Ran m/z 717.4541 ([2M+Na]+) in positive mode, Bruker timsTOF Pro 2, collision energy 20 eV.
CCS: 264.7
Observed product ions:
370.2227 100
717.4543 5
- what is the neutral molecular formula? C18H29N5O2
